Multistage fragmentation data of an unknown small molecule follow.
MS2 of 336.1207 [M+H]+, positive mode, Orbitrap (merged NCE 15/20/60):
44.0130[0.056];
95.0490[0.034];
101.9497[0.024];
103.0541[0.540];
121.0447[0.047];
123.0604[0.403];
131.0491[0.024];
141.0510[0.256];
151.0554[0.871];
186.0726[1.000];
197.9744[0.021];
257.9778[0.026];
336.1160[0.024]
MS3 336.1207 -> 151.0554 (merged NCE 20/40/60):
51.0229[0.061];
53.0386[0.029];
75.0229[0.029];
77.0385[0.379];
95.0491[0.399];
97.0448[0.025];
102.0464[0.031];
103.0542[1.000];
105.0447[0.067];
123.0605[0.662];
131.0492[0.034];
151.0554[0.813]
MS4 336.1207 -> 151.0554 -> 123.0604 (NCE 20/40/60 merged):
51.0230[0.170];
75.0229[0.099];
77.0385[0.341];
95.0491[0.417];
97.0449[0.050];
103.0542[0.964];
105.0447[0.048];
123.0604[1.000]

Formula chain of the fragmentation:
C18H17F3NO2+ -(C9H9F2NO)-> C9H8FO+ -(CO)-> C8H8F+
1. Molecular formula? C18H16F3NO2
2. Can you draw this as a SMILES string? CC(C(=O)NC1CCOc2c(F)cccc21)c1c(F)cccc1F
